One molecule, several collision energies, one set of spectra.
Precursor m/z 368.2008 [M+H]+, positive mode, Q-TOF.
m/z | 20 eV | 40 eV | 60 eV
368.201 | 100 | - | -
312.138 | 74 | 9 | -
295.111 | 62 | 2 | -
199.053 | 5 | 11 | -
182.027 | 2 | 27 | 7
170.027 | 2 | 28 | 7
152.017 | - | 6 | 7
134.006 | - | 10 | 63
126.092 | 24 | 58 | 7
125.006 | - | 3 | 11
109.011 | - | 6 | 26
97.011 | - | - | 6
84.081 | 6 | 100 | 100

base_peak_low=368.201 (C18H30N3O3S+); base_peak_high=84.081 (C5H10N+)
- State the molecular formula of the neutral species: C18H29N3O3S
- Translate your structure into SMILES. C1CN(C(C)=O)CCC1NCc1ccccc1S(=O)(=O)NC(C)(C)C
